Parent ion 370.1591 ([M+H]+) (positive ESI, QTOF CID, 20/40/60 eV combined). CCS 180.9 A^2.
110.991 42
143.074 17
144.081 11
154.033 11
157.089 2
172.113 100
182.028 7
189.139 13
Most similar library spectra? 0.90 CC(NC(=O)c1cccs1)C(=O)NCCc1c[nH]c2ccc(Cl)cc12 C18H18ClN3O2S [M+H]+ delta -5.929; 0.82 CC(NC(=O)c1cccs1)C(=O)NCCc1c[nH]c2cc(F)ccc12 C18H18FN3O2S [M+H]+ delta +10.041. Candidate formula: C20H23N3O2S. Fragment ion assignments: 189.139 C12H17N2+; 182.028 C8H8NO2S+; 172.113 C12H14N+; 154.033 C7H8NOS+; 144.081 C10H10N+; 143.074 C10H9N+; 110.991 C5H3OS+. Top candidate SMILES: CCc1cccc2c(CCNC(=O)C(C)NC(=O)c3cccs3)c[nH]c12.
